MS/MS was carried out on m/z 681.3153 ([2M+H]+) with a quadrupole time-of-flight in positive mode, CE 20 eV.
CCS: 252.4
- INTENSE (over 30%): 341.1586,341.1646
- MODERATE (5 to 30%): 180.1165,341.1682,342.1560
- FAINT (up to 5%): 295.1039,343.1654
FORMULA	C18H20N4O3
PRECURSOR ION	C36H41N8O6+
SMILES	Cc1noc(CC2(O)CCCN(C(=O)c3cccc4cc[nH]c34)C2)n1
